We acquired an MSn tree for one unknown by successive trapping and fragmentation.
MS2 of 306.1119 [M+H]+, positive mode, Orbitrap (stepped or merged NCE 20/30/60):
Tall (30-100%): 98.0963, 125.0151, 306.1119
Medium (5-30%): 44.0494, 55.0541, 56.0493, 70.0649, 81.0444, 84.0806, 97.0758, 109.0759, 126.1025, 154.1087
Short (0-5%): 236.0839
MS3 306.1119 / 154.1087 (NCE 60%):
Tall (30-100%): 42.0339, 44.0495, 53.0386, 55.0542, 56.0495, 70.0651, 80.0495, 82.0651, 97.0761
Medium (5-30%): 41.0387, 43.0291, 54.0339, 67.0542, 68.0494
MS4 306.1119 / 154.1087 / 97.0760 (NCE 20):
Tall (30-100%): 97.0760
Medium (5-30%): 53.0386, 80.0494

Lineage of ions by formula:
C14H17ClN5O+, minus C8H5ClO gives C6H12N5+, minus CH3N3 gives C5H9N2+
Give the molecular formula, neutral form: C14H16ClN5O. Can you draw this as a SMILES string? O=C(Cc1cccc(Cl)c1)N1CCCC(c2nn[nH]n2)C1.
